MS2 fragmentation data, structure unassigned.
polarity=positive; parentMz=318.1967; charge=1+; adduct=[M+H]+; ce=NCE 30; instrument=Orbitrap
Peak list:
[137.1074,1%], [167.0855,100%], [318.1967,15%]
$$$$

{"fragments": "167.0855 C13H11+", "formula": "C21H23N3", "rdbe": "12", "smiles": "c1(C(c2ccccc2)N2CC(Cn3cc(C)cn3)C2)ccccc1"}
